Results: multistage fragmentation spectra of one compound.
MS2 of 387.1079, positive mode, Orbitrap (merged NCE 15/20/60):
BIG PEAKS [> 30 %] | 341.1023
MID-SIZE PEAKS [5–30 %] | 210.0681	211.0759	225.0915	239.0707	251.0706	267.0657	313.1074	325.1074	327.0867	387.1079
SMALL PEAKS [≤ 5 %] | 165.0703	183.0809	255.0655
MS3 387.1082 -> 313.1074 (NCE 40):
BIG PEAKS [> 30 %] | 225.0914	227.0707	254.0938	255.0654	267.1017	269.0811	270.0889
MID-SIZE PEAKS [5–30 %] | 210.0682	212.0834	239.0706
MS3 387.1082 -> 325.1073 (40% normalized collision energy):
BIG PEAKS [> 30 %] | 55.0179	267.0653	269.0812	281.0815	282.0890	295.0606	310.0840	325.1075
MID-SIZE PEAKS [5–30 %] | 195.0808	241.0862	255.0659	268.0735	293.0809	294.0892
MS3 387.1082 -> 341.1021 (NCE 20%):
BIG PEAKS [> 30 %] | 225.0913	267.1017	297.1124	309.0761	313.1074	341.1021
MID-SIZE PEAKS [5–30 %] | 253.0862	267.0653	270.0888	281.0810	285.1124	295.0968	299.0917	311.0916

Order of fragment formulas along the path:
C20H19O8+ -(C2H2O3)-> C18H17O5+
C20H19O8+ -(CH2O3)-> C19H17O5+
C20H19O8+ -(CH2O2)-> C19H17O6+
Adduct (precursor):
[M+H]+
Formula:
C20H18O8
Classification:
Benzene and substituted derivatives / Biphenyls and derivatives
Assigned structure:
c1(O)ccc(-c2c(O)cc(C3=CC(=O)CC(OC)C(=O)O3)c(OC)c2O)cc1
Compound:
7-[3,5-dihydroxy-4-(4-hydroxyphenyl)-2-methoxyphenyl]-3-methoxy-3,4-dihydrooxepine-2,5-dione
